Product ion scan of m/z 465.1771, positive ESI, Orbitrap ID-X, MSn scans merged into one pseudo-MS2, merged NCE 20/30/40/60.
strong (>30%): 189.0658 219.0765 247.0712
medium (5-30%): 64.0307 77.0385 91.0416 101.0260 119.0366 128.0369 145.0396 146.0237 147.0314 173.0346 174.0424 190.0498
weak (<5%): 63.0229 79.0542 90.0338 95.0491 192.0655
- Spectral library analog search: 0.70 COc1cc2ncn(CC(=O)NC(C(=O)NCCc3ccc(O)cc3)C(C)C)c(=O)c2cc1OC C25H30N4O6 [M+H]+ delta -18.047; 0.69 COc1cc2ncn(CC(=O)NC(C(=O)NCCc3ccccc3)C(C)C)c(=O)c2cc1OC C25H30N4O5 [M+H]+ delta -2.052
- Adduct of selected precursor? [M+H]+
- Formula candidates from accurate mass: C17H38ClN2O4PS2 (-0.2 ppm), C24H24N4O6 (+0.5 ppm), C13H26F6N4O7 (-1.6 ppm), C17H27ClF2N8OS (+2.8 ppm); 136 CHNOPSFCl formulas within 5 ppm
- Which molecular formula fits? C24H24N4O6
- Which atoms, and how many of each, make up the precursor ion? C24H25N4O6+
- Structurally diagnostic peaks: 77.0385 = phenyl
- Total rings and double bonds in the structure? 15
- Classification: Organic acids and derivatives / Carboxylic acids and derivatives
- Suggested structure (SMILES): C(=O)(Cn1cnc2cc(OC)c(OC)cc2c1=O)NC(Cc1c[nH]c2ccccc12)C(=O)OC
